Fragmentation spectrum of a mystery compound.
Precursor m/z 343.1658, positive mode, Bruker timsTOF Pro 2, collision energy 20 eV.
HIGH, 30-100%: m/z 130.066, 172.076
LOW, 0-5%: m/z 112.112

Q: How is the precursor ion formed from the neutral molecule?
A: [M+H]+
Q: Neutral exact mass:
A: 342.1580
Q: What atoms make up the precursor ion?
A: C19H23N2O4+
Q: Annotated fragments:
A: 172.076 C11H10NO+, 130.066 C9H8N+
Q: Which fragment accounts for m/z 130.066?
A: C9H8N+
Q: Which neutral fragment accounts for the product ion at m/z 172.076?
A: C8H13NO3
Q: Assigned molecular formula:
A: C19H22N2O4
Q: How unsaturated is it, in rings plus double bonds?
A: 10
Q: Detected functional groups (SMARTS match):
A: carboxylic acid; amide; benzene ring
Q: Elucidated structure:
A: CC(=O)N1C=Cc2ccccc2C1CC(=O)NC1(C(=O)O)CCCC1
